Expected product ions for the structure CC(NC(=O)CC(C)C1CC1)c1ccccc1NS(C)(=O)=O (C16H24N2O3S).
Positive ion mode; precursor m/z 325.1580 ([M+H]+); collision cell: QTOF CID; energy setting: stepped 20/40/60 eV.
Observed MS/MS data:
(69.070,29) [C5H9+] (83.086,76) [C6H11+] (85.102,29) [C6H13+] (86.097,115) [C5H12N+] (91.055,64) [C7H7+] (104.050,26) (111.081,61) [C7H11O+] (118.066,228) [C8H8N+] (119.074,695) [C8H9N+] (128.108,1000) [C7H14NO+] (198.059,78) [C9H12NO2S+] (325.159,195) [C16H25N2O3S+]
